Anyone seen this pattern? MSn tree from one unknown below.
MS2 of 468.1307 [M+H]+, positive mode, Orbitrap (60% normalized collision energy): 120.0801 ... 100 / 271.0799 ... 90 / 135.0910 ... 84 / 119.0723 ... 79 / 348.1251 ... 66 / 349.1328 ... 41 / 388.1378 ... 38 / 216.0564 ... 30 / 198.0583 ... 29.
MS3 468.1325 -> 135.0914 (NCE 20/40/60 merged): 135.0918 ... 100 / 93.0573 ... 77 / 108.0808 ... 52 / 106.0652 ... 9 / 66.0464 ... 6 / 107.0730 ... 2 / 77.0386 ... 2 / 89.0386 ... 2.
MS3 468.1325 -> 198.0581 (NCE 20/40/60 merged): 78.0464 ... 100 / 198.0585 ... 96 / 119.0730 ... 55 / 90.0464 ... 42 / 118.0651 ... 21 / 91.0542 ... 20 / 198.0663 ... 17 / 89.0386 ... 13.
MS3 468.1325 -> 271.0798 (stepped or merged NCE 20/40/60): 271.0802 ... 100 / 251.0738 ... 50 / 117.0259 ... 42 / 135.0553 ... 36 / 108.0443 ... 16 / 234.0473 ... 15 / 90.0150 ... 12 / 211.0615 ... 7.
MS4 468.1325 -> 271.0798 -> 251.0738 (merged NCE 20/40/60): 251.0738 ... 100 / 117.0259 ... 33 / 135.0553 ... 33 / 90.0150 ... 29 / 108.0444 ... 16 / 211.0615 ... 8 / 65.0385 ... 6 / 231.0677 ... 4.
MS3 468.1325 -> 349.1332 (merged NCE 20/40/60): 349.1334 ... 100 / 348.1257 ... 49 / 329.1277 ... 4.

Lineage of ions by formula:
C20H21F3N5O3S+ -(C12H10F3N3O3S)-> C8H11N2+
C20H21F3N5O3S+ -(C11H9F3N4O)-> C9H12NO2S+
{"formula": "C20H20F3N5O3S", "smiles": "CN(c1cccc(CNc2nc(Nc3ccc(O)cc3)ncc2C(F)(F)F)c1)S(C)(=O)=O"}
